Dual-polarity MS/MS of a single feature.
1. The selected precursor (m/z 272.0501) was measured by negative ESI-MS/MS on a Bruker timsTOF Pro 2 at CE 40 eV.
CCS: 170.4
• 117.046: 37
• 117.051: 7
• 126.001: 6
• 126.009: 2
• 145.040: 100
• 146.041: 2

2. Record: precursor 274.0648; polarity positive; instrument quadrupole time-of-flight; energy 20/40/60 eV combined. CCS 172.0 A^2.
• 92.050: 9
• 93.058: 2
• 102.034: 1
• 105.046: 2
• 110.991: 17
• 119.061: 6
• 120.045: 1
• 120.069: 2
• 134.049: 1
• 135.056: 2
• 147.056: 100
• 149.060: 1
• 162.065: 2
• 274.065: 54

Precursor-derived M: 273.0574 from 272.0501 as [M-H]-; 273.0575 from 274.0648 as [M+H]+.
Question: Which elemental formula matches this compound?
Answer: C13H11N3O2S
Question: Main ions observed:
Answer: from the [M-H]- precursor, 145.040 C8H5N2O-; 126.001 C5H4NOS-; 117.046 C7H5N2-
Question: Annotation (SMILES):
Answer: C(NC(=O)c1cccs1)c1ccc2[nH]c(=O)[nH]c2c1
